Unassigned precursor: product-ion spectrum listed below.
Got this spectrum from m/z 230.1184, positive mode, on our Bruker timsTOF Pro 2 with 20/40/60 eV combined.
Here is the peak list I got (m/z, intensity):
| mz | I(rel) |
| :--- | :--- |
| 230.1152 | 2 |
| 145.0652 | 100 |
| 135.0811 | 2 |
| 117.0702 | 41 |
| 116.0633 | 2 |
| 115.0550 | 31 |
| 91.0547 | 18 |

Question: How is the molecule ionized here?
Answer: [M+H-H2O]+
Question: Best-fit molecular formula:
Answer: C14H17NO3
Question: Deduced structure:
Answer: CC(CNC(=O)c1cccc2c1CCC2)C(=O)O
